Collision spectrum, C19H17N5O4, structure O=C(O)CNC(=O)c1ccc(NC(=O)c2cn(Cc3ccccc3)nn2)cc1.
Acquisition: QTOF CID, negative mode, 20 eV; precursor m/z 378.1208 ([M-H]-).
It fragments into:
{149.0724, 361}
{193.0623, 216}
{214.0619, 83}
{215.0696, 101}
{242.0693, 77}
{243.0750, 109}
{306.1244, 138}
{378.1210, 999}
Ion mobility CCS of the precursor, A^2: 189.8
